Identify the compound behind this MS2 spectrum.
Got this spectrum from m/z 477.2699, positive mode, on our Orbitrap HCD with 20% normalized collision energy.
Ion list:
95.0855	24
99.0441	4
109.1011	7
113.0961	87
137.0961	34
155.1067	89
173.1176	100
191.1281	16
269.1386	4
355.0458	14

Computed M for [M+H-H2O]+: 477.2699 + 17.0033 = 494.2732
Searched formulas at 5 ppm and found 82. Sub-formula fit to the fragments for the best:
C18H39N8O6P +0.3 ppm, 96%
C24H46O6S2 -0.8 ppm, 96%
C23H42O11 +1.0 ppm, 96%
C17H35FN10O6 +1.4 ppm, 96%
C24H38N4O7 -1.7 ppm, 96%
Equal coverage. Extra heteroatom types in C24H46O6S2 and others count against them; C23H42O11 stands (+1.0 ppm, RDBE 3).
Formulas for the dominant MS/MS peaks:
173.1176 C9H17O3+, loss of C14H24O7
155.1067 C9H15O2+, loss of C14H26O8
137.0961 C9H13O+, loss of C14H28O9
113.0961 C7H13O+, loss of C16H28O9
95.0855 C7H11+, loss of C16H30O10
Substructures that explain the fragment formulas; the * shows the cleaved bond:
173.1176 *C(CC(O)CC(=O)O)C(C)CC
Taken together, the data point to CCC(C)C(CC(O)CC(=O)O)OC(=O)CC(O)CC(OC1OC(CO)C(O)C1O)C(C)CC (C23H42O11).
So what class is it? Organic oxygen compounds > Organooxygen compounds > Carbohydrates and carbohydrate conjugates
